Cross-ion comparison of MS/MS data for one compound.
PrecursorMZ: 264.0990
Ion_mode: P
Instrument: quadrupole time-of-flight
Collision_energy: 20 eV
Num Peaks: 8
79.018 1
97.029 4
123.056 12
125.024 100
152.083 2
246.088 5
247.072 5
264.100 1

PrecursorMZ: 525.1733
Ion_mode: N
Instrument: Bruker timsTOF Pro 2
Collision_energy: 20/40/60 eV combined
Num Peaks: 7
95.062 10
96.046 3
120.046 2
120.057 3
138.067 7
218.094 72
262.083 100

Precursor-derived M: 263.0917 from 264.0990 as [M+H]+, 263.0903 from 525.1733 as [2M-H]-.
FORMULA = C12H13N3O4
FRAGMENTS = from the [M+H]+ precursor, 247.072 C12H11N2O4+; 246.088 C12H12N3O3+; 125.024 C6H5O3+; 123.056 C6H7N2O+; 97.029 C5H5O2+
SMILES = CCc1cc(C(=O)NCc2ccc(C(=O)O)o2)n[nH]1
